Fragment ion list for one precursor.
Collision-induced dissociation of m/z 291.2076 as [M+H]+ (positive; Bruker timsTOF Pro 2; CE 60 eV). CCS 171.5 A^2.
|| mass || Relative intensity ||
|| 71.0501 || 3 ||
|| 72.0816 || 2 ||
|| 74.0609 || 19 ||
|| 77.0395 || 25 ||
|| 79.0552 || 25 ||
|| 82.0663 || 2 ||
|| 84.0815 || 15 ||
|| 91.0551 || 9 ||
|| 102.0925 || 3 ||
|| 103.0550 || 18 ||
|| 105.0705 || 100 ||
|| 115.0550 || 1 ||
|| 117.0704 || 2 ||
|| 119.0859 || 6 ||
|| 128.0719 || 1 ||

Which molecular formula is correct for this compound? C17H26N2O2
Annotation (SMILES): Cc1cccc(C(C)(C)CNC(=O)N(C)C2CCOC2)c1
